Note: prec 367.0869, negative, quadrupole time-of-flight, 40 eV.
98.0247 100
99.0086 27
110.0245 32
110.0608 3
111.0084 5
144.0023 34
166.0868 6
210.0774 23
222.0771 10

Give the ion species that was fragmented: [M-H]-
Empirical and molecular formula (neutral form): C17H18ClFN2O4
Which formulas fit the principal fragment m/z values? 144.0023 C6H4ClFN-, 110.0245 C5H4NO2-, 98.0247 C4H4NO2-
Which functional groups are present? carboxylic acid; amide; lactam; benzene ring; aryl fluoride; aryl chloride
Which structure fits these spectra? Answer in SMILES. O=C(O)CC1CC(NC(=O)C2CC(=O)N(c3ccc(Cl)c(F)c3)C2)C1
